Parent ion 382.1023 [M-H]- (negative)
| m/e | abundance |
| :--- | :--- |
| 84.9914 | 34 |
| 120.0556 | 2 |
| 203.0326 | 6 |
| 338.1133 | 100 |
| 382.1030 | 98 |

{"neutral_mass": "383.1093", "formula": "C17H16F3N3O4", "neutral_losses": "CO2 (carbon dioxide) to 338.1133", "smiles": "O=C(O)c1cnc(CN2CCOC(c3cccc(OC(F)(F)F)c3)C2)cn1", "name": "5-({2-[3-(trifluoromethoxy)phenyl]morpholin-4-yl}methyl)pyrazine-2-carboxylic acid", "instrument": "Bruker timsTOF Pro 2", "collision_energy": "20 eV", "ccs": "199.7"}
